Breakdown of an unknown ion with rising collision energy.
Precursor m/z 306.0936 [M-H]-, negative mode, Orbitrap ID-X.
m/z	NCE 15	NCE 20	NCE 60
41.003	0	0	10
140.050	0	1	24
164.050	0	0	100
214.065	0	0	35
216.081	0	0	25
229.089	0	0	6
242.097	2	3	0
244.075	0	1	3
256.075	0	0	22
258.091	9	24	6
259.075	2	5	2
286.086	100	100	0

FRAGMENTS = 286.086 C19H12NO2-, 258.091 C18H12NO-, 216.081 C16H10N-, 214.065 C16H8N-, 140.050 C10H6N-, 41.003 C2HO-
FORMULA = C19H14FNO2
SMILES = N#CCc1ccccc1C#Cc1ccc(CCC(=O)O)c(F)c1
